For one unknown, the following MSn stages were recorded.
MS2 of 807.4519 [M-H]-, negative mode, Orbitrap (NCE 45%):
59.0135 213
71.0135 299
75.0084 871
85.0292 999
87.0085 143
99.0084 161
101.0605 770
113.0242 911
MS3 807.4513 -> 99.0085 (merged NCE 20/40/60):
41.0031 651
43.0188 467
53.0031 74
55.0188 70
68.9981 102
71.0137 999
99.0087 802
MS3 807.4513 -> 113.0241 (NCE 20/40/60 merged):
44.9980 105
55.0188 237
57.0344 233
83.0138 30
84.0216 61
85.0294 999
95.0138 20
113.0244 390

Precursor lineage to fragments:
C43H67O14- -(C39H64O11)-> C4H3O3-
C43H67O14- -(C38H62O11)-> C5H5O3-
Write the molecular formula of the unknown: C43H68O14
What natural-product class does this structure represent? Terpenoids; Triterpenoids; Oleanane triterpenoids
2D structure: CCC(C)C(=O)OC1C(O)C2(COC(C)=O)C(O)CC3(C)C(=CCC4C5(C)CCC(OC6OC(C(=O)O)C(O)C(O)C6O)C(C)(CO)C5CCC43C)C2CC1(C)C
Which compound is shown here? Gymnemic acid II
Reported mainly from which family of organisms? Apocynaceae
